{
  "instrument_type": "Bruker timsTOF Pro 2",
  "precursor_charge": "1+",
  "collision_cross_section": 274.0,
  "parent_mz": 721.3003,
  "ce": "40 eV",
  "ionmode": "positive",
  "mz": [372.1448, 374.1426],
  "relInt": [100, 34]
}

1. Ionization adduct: [2M+Na]+
2. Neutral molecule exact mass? 349.1557
3. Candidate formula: C18H24ClN3O2
4. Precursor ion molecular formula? C36H48Cl2N6NaO4+
5. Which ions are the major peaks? 372.1448 C18H24ClN3NaO2+
